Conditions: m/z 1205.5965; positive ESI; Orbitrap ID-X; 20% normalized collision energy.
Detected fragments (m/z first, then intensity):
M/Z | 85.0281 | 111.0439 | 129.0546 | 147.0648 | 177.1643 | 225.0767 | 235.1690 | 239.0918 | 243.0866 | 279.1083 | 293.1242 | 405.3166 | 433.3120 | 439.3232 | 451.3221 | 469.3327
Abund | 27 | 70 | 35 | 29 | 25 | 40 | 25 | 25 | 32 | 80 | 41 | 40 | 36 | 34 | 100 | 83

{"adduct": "[M+H-H2O]+", "neutral_mass": "1222.5982", "precursor_ion": "C58H93O26+", "formula": "C58H94O27", "rdbe": "12", "class": "Lipids and lipid-like molecules > Prenol lipids > Terpene glycosides", "np_class": "Terpenoids; Triterpenoids", "groups": "ester; alcohol; glycoside", "smiles": "CC1OC(OC2C(O)COC(OC3C(C)OC(OC4C(OC(=O)C56CCC(C)(C)CC5C5=CCC7C8(C)CC(O)C(OC9OC(CO)C(O)C(O)C9O)C(C)(CO)C8C(O)CC7(C)C5(C)CC6)OCC(O)C4O)C(O)C3O)C2O)C(O)C(O)C1O", "name": "Mi-saponin A"}
